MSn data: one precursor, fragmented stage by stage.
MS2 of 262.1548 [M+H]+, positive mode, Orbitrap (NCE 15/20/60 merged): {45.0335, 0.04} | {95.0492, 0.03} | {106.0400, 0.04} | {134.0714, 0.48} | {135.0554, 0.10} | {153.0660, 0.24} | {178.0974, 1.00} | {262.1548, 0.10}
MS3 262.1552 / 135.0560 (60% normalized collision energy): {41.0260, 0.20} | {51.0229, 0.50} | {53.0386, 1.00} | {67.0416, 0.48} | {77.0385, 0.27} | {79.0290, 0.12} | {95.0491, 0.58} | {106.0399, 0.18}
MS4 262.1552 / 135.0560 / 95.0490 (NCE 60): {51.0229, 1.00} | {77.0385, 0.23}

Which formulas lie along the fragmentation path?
C14H20N3O2+, minus C7H13NO gives C7H7N2O+, minus CN2 gives C6H7O+
Q: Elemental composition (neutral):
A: C14H19N3O2
Q: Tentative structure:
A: O=C(c1n[nH]c2c1CCC2)N1CCOCC1C1CC1
